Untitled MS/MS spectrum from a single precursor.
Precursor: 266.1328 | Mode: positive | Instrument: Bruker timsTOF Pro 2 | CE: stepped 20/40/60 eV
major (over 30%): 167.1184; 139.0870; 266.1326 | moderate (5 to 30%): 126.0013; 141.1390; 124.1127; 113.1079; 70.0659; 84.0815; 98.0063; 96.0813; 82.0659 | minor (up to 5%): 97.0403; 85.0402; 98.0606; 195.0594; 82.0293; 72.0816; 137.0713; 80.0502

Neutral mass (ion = [M+H]+): 266.1328 - 1.0073 = 265.1255 Da.
10 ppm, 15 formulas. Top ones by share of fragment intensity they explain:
C10H20FN3O2S -1.9 ppm, 93%
C13H19N3OS +2.4 ppm, 100%
C10H17F2N3O3 +6.5 ppm, 91%
C5H15F4N7O -7.2 ppm, 65%
Top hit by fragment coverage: C13H19N3OS [+2.4 ppm, RDBE 6]
Observed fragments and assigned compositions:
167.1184 C9H15N2O+, loss of C4H5NS
141.1390 C8H17N2+, loss of C5H3NOS
139.0870 C7H11N2O+, loss of C6H9NS
126.0013 C5H4NOS+, loss of C8H16N2
124.1127 C8H14N+, loss of C5H6N2OS
Identity: N-(thiophen-3-yl)-[1,3'-bipyrrolidine]-1'-carboxamide, C13H19N3OS, structure O=C(Nc1ccsc1)N1CCC(N2CCCC2)C1.
